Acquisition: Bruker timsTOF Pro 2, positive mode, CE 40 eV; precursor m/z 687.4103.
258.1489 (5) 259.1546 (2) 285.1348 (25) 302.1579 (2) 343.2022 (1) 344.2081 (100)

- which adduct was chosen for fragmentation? [2M+H]+
- What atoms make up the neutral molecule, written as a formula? C18H25N5O2
- Enter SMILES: CC(C)Cn1cc(C(=O)Nc2ccc(NC(=O)NC(C)C)cc2)cn1
